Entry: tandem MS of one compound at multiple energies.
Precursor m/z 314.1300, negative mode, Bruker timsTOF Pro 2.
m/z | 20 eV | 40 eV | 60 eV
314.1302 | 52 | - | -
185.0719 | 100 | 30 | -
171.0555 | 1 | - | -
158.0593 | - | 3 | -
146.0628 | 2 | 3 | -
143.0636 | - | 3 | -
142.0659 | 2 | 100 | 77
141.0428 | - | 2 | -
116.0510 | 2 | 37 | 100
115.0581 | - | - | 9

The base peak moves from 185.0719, C11H9N2O-, at the lowest energy to 116.0510, C8H6N-, at the highest.
Note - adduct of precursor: [M-H]-. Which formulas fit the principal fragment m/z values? 185.0719 C11H9N2O-; 142.0659 C10H8N-; 116.0510 C8H6N-. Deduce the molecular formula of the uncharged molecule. C20H17N3O. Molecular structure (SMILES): Cc1ccc2cnccc2c1C(=O)NCc1cc2ccccc2[nH]1.
